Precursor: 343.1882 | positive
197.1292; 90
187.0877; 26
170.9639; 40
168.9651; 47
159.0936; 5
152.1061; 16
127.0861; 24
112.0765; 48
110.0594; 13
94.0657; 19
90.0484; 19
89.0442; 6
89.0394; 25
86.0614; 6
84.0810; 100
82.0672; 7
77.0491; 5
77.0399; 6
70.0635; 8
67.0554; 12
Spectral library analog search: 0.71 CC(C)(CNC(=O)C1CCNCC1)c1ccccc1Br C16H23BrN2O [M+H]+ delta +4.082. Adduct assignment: [M+H]+. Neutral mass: 342.1804. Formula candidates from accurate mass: C17H22N6O2 (+1.5 ppm), C13H27FN2O7 (+2.0 ppm), C16H26F4O3 (-2.6 ppm), C12H23ClN10 (+4.0 ppm); 46 CHNOPSFCl formulas within 10 ppm. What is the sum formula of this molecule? C17H22N6O2. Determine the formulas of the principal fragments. 197.1292 C10H17N2O2+; 127.0861 C6H11N2O+; 112.0765 C6H10NO+; 94.0657 C6H8N+; 84.0810 C5H10N+. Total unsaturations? 10. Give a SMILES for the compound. NC(=O)C1CCCN(C(=O)CCCn2nnc(-c3ccccc3)n2)C1. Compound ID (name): 1-[4-(5-phenyl-2H-1,2,3,4-tetrazol-2-yl)butanoyl]piperidine-3-carboxamide. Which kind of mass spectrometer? Bruker timsTOF Pro 2. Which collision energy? 60 eV. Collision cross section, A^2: 175.8.
